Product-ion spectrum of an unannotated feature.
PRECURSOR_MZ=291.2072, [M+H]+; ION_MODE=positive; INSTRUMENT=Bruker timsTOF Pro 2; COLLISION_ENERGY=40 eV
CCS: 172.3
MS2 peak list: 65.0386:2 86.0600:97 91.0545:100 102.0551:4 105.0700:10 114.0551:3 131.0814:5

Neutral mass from [M+H]+: 291.2072 - 1.0073 = 290.1999 Da.
There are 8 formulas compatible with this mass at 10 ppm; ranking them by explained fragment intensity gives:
C17H26N2O2 +1.7 ppm, 100%
C14H27FN2O3 -2.2 ppm, 50%
C14H30N2O2S -9.9 ppm, 50%
C10H23FN8O +7.0 ppm, 45%
Most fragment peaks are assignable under C17H26N2O2, so it is kept (+1.7 ppm, RDBE 6).
Product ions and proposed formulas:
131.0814 C5H11N2O2+, loss of C12H16
105.0700 C8H9+, loss of C9H18N2O2
102.0551 C4H8NO2+, loss of C13H19N
91.0545 C7H7+, loss of C10H20N2O2; benzyl/tropylium
86.0600 C4H8NO+, loss of C13H19NO
Substructure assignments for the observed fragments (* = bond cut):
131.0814 *NC(=O)C1CNCCO1
105.0700 *CCc1ccccc1
91.0545 *Cc1ccccc1
86.0600 *C1CNCCO1
Match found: C17H26N2O2 / CCCC(CCc1ccccc1)NC(=O)C1CNCCO1
